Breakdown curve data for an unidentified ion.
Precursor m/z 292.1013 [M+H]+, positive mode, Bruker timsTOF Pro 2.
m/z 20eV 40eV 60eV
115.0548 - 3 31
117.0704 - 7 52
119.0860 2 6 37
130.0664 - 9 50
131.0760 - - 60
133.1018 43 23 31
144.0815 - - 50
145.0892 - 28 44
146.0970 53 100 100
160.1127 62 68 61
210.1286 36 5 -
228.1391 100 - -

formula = C15H17NO3S
smiles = Cc1cc(C)c2c(c1)CN(S(=O)(=O)c1ccco1)CC2
